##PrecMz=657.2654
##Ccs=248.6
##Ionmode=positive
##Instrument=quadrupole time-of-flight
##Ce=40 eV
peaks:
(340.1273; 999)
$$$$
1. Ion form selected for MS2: [2M+Na]+
2. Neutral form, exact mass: 317.1376
3. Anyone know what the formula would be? C16H19N3O4
4. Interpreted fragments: 340.1273 C16H19N3NaO4+
5. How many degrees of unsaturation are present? 9
